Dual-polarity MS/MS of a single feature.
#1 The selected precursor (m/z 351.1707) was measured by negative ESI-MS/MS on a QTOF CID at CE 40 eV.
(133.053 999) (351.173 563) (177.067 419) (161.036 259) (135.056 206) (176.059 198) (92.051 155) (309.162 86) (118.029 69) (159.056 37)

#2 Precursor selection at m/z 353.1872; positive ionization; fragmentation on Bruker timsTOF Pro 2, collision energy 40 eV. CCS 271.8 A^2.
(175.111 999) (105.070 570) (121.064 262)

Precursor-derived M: 352.1780 from 351.1707 as [M-H]-, 352.1799 from 353.1872 as [M+H]+.
Formula: C21H24N2O3
Fragments: from the [M-H]- precursor, 177.067 C9H9N2O2-; 176.059 C9H8N2O2-; 161.036 C8H5N2O2-; 135.056 C7H7N2O-; 133.053 C8H7NO-
Smiles: COc1ccc(C2(NC(=O)c3ccc(NC(C)=O)cc3)CCCC2)cc1
